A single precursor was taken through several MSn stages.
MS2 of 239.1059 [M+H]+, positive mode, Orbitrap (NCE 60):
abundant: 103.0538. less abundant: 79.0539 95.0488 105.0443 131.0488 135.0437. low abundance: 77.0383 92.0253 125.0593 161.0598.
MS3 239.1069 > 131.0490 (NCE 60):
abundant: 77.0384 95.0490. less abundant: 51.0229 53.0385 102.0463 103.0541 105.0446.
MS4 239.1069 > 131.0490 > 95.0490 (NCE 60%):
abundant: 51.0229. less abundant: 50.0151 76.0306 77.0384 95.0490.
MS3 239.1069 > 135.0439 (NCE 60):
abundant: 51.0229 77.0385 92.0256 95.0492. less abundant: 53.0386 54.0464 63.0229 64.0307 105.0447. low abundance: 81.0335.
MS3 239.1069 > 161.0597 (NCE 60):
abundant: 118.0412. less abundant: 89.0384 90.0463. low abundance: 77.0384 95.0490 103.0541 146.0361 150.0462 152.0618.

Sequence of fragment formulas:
C16H15O2+ -(C7H8O)-> C9H7O+ -(C3)-> C6H7O+
C16H15O2+ -(C8H8)-> C8H7O2+
C16H15O2+ -(C6H6)-> C10H9O2+
1. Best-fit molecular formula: C16H14O2
2. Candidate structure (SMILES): COc1ccc(C(=O)C=Cc2ccccc2)cc1
3. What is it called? 4'-Methoxychalcone
